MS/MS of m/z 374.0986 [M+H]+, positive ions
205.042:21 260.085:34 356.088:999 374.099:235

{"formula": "C18H19N3O2S2", "fragments": "356.088 C18H18N3OS2+, 260.085 C13H14N3OS+", "neutral_losses": "H2O (water) to 356.088", "groups": "amide, alcohol, tertiary amine, benzene ring, piperazine, thiophene, thiazole", "smiles": "O=C(c1nc2ccccc2s1)N1CCN(CC(O)c2cccs2)CC1", "instrument": "Orbitrap ID-X", "collision_energy": "NCE 15%"}
